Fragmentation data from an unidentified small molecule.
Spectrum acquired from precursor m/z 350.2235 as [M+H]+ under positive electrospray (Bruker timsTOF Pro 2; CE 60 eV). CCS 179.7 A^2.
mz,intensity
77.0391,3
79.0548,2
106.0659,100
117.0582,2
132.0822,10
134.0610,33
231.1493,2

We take [M+H]+, so the intact neutral weighs 350.2235 - 1.0073 = 349.2162 Da.
Filtering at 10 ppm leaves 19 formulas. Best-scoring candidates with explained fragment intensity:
C19H28FN3O2 -1.0 ppm, 92%
C22H27N3O +2.3 ppm, 92%
C20H32NO2P -2.4 ppm, 92%
Equal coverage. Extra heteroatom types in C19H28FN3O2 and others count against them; C22H27N3O stands (+2.3 ppm, RDBE 11).
The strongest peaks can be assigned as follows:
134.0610 C8H8NO+, loss of C14H20N2
132.0822 C9H10N+, loss of C13H18N2O
106.0659 C7H8N+, loss of C15H20N2O
77.0391 C6H5+, loss of C16H23N3O; phenyl
Matched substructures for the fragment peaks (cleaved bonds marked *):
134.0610 *Cc1ccc(C(N)=O)cc1
132.0822 *CN1CCc2ccccc21
This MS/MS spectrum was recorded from NC(=O)c1ccc(CN2CCC(CN3CCc4ccccc43)CC2)cc1, which has the formula C22H27N3O.
